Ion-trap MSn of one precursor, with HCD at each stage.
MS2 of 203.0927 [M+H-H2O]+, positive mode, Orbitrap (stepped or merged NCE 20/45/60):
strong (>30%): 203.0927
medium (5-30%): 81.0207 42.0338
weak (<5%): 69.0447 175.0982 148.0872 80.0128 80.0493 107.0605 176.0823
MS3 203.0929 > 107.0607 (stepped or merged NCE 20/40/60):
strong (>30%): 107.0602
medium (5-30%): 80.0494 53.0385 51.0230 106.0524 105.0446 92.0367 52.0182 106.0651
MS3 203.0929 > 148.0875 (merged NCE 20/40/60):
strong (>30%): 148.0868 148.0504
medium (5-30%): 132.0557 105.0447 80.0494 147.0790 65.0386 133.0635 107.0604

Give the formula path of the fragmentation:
C10H11N4O+ -(C4H4N2O)-> C6H7N2+
C10H11N4O+ -(C2HNO)-> C8H10N3+
FORMULA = C10H12N4O2
SMILES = OC(=O)c1c(C)nn(C)c1-n1cc(C)cn1
